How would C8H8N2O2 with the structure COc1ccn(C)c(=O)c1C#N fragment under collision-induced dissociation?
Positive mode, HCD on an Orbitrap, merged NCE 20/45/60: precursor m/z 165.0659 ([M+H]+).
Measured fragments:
165.066 -> 100 C8H9N2O2+
138.055 -> 15 C7H8NO2+
110.060 -> 6 C6H8NO+
108.044 -> 5 C6H6NO+
84.044 -> 13
83.012 -> 4
82.028 -> 16
68.049 -> 3
42.034 -> 11
